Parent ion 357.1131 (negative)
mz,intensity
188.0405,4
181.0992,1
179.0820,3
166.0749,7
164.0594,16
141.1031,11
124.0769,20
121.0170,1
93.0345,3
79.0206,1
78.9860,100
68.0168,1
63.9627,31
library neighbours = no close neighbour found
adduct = [M-H]-
candidate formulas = C15H22N2O6S (+1.4 ppm), C12H23FN2O7S (-1.7 ppm), C13H19FN6O3S (-5.5 ppm), C24H16F2O (+9.6 ppm); 96 CHNOPSFCl formulas within 10 ppm
formula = C15H22N2O6S
fragments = 188.0405 C7H10NO3S-; 141.1031 C7H13N2O-; 124.0769 C7H10NO-; 78.9860 CH3O2S-; 63.9627 O2S-
smiles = Cc1oc(CN(C)C(=O)C2CCCCN2S(C)(=O)=O)cc1C(=O)O
instrument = Bruker timsTOF Pro 2
collision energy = 60 eV
ccs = 190.0
